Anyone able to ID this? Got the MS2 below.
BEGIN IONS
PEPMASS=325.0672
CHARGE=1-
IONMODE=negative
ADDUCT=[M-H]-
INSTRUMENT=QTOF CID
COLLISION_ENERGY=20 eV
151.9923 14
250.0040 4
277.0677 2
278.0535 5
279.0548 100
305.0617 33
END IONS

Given [M-H]-, one obtains M = 325.0672 + 1.0073 = 326.0745 Da.
formula_candidates=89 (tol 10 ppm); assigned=C14H13ClF2N4O; error=-0.4 ppm; rdbe=9
Peak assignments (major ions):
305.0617 C14H11ClFN4O-, loss of hydrogen fluoride (FH)
151.9923 C7H3ClNO-, loss of C7H9F2N3
These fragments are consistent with 1-(4-chloro-2,5-difluorobenzoyl)-2-(1H-1,2,4-triazol-3-yl)piperidine, C14H13ClF2N4O (O=C(c1cc(F)c(Cl)cc1F)N1CCCCC1c1nc[nH]n1).
